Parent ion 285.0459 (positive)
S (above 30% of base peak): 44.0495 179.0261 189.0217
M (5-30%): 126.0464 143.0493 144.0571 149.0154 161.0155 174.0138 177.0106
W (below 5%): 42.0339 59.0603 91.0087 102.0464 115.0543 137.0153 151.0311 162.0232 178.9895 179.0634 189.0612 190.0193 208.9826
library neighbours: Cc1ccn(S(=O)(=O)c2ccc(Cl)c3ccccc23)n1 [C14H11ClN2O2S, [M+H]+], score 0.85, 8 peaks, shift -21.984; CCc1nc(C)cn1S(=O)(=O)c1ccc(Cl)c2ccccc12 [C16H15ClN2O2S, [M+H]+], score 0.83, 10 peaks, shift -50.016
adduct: [M+H]+
formula: C12H13ClN2O2S
fragments: 161.0155 C10H6Cl+; 126.0464 C10H6+; 44.0495 C2H6N+
class: Naphthalenes / Naphthalene sulfonic acids and derivatives
smiles: NCCNS(=O)(=O)c1cccc2c(Cl)cccc12
instrument: Orbitrap ID-X
collision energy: NCE 60%
